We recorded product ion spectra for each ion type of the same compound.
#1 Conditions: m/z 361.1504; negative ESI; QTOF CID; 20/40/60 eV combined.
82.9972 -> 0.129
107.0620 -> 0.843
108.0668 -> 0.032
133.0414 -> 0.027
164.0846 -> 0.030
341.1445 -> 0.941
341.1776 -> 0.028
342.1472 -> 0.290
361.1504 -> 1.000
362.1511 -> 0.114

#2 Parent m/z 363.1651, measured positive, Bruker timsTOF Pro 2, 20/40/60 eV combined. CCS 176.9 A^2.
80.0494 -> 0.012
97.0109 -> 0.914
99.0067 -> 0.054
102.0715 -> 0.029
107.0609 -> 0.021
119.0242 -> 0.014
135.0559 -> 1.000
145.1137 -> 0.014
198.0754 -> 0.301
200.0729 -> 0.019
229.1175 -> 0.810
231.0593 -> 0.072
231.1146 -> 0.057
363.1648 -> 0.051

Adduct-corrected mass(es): 362.1577 from 361.1504 as [M-H]-; 362.1578 from 363.1651 as [M+H]+.
1. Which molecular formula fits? C18H23FN4OS
2. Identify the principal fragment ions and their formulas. from the [M-H]- precursor, 341.1445 C18H21N4OS-; 107.0620 C6H7N2-
3. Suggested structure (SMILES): Cc1cnccc1NC(=O)N(C)CC1CC(F)CN1Cc1cccs1
4. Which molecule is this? 3-{[(2S,4S)-4-fluoro-1-[(thiophen-2-yl)methyl]pyrrolidin-2-yl]methyl}-3-methyl-1-(3-methylpyridin-4-yl)urea
